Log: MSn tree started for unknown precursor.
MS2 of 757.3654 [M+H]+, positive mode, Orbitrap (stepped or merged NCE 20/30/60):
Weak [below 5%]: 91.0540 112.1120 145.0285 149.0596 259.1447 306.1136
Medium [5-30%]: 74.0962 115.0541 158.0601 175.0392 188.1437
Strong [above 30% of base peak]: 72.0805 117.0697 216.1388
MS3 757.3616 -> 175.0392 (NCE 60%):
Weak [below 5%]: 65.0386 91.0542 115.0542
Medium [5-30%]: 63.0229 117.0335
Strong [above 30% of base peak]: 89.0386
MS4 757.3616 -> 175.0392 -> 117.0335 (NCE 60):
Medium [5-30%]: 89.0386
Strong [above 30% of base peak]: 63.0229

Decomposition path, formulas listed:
C42H53N4O7S+ -(C32H46N4O4S)-> C10H7O3+ -(C2H2O2)-> C8H5O+
{"formula": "C42H52N4O7S", "class": "Hybrid peptides", "smiles": "COc1ccc2cc(S(=O)(=O)NC(CC(=O)NC(Cc3ccc(CN4C(C)CCCC4C)cc3)C(=O)N(C)C(C)C)c3ccc4c(c3)OCO4)ccc2c1"}
